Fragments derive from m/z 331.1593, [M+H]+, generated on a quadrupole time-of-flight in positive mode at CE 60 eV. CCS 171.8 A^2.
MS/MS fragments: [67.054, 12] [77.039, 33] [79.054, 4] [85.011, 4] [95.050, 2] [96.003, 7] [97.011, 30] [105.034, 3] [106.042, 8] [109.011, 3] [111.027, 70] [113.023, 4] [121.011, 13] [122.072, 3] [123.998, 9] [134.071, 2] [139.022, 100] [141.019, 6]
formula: C17H22N4OS
rdbe: 9
smiles: CCc1ccsc1C(=O)N1CCCN(c2ccc(C)nn2)CC1
